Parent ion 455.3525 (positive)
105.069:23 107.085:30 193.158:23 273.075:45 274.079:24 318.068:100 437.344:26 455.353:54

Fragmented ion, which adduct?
[M+H-H2O]+
Monoisotopic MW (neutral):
472.3553
Which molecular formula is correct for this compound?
C30H48O4
Peak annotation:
193.158 C13H21O+; 107.085 C8H11+; 105.069 C8H9+
Which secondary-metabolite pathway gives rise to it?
Terpenoids; Triterpenoids; Oleanane triterpenoids
Which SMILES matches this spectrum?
C1C(O)C2(CO)CCC(C)(C)CC2=C2C=CC3C4(C)CCC(O)C(C)(CO)C4CCC3(C)C12C
Known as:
Saikogenin A
Source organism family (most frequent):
Apiaceae
Instrument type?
Orbitrap ID-X
CE:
NCE 20/30/60 merged
